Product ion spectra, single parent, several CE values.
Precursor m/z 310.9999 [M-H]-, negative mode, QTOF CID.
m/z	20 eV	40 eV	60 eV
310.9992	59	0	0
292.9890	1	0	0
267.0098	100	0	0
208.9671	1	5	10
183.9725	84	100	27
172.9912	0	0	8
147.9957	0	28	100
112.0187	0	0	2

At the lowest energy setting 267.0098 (C12H9Cl2N2O-) is the base peak; at the highest, 147.9957 (C8H3ClN-) is.
1. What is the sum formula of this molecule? C13H10Cl2N2O3
2. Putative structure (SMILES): O=C(NC1(C(=O)O)CC1)c1[nH]c2ccc(Cl)cc2c1Cl
3. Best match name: 1-(3,5-dichloro-1H-indole-2-amido)cyclopropane-1-carboxylic acid
